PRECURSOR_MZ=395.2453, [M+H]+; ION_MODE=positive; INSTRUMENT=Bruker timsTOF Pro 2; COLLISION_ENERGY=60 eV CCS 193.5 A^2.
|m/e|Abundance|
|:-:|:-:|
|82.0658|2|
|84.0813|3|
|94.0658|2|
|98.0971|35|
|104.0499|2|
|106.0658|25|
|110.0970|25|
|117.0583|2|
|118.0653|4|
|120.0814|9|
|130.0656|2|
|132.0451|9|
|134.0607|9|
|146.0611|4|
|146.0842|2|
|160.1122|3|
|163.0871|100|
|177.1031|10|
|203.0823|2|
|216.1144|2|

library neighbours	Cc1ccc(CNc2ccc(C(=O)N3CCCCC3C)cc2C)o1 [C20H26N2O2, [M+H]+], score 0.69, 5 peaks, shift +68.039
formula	C23H30N4O2
precursor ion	C23H31N4O2+
smiles	CNC(=O)c1cccc(NC(=O)C(C)N2CCC(N(C)c3ccccc3)CC2)c1
